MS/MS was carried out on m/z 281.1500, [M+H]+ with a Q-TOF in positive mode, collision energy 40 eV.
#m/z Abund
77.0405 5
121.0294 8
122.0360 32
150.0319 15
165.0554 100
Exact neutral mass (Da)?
280.1423
Predicted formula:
C14H20N2O4
Give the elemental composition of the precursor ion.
C14H21N2O4+
Can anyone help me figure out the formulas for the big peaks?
165.0554 C9H9O3+; 122.0360 C7H6O2+; 121.0294 C7H5O2+; 77.0405 C6H5+
Indicative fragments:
77.0405 = phenyl
Structure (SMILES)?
COc1cccc(C(=O)N2CCOC(CN)C2)c1OC
